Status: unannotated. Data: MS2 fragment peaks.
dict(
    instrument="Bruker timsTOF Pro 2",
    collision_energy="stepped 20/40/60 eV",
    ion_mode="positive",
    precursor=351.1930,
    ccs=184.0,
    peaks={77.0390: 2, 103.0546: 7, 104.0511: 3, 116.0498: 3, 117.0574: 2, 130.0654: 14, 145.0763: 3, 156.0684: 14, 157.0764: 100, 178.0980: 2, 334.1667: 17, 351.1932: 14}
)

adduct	[M+H]+
precursor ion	C19H23N6O+
fragments	334.1667 C19H20N5O+, 157.0764 C10H9N2+, 156.0684 C10H8N2+, 145.0763 C9H9N2+
diagnostic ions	77.0390 = phenyl
formula	C19H22N6O
rdbe	12
groups	lactam; secondary amine; benzene ring; imidazole; pyrazole
smiles	Cn1nccc1C1NC(=O)CCC1NCc1nccn1-c1ccccc1
